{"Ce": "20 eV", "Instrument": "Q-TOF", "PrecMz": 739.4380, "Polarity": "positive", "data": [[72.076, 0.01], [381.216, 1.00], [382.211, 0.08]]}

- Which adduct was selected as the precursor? [2M+Na]+
- Elemental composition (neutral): C21H30N2O3
- Annotated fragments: 381.216 C21H30N2NaO3+
